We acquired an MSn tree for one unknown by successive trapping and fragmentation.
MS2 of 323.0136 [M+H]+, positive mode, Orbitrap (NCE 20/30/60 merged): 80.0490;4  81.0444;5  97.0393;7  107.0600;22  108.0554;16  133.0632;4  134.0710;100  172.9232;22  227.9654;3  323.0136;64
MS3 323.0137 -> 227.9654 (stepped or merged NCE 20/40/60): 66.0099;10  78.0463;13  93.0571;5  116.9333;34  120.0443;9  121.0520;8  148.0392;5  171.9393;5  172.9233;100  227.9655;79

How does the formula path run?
C12H12BrN4O2+ -(C4H5N3)-> C8H7BrNO2+
1. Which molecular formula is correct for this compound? C12H11BrN4O2
2. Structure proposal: O=C(NC1CN(c2cnccn2)C1)c1ccc(Br)o1
